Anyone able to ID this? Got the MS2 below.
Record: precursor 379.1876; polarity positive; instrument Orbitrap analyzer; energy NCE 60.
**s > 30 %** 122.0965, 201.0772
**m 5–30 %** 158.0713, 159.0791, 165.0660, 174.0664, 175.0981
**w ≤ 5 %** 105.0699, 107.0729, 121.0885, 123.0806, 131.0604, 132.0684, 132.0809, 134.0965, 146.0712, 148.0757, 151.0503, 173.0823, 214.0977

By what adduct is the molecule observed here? [M+H]+
So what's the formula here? C20H22N6O2
Inferred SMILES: Cc1cccc(C)c1NC(=O)CNC(=O)NCc1ccnc(-n2ccnc2)c1
